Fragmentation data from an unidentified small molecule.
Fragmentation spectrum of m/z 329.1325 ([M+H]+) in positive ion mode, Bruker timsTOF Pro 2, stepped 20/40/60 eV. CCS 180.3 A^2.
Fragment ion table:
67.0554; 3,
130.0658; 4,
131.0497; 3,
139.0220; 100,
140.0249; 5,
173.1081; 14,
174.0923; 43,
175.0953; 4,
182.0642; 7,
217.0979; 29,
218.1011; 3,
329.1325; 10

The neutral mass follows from [M+H]+ as 329.1325 - 1.0073 = 328.1252 Da.
Taking C18H20N2O2S from the 60 candidates at 10 ppm (+2.1 ppm error, RDBE 10).
The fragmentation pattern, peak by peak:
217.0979 C12H13N2O2+, loss of C6H8S
182.0642 C9H12NOS+, loss of C9H9NO
174.0923 C11H12NO+, loss of C7H9NOS
173.1081 C11H13N2+, loss of C7H8O2S
139.0220 C7H7OS+, loss of C11H14N2O
130.0658 C9H8N+, loss of C9H13NO2S
The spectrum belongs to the C18H20N2O2S compound Cc1cc(C(=O)NCCN2CCc3ccccc3C2=O)sc1C.
